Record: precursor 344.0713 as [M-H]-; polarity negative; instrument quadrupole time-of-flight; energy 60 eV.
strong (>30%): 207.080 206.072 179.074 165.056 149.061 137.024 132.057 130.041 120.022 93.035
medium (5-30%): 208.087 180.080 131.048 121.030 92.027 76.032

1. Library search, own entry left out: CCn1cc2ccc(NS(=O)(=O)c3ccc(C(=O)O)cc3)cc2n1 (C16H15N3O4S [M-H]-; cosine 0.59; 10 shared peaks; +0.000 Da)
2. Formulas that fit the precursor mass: C16H15N3O4S (+0.7 ppm), C11H18F3N3O2S2 (-2.0 ppm), C11H15F4N3O3S (+4.5 ppm), C12H14F2N5O3P (-4.8 ppm), C15H18F2NO2PS (+6.3 ppm); 90 CHNOPSFCl formulas within 10 ppm
3. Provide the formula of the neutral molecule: C16H15N3O4S
4. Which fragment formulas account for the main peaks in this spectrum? 149.061 C9H9O2-; 132.057 C7H6N3-; 130.041 C7H4N3-; 121.030 C7H5O2-; 93.035 C6H5O-; 76.032 C6H4-
5. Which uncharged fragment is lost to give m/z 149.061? C7H5N3O2S
6. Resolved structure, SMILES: CCOC(=O)c1ccc(S(=O)(=O)Nc2ccc3cn[nH]c3c2)cc1
